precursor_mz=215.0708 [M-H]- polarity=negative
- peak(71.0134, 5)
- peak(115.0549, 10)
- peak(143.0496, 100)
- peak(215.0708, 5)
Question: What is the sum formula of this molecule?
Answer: C13H12O3
Question: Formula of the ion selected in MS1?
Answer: C13H11O3-
Question: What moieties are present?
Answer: carboxylic acid; benzene ring
Question: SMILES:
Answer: CC(Oc1ccc2ccccc2c1)C(=O)O
Question: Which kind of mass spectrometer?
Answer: Orbitrap ID-X
Question: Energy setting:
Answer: merged NCE 15/20/60
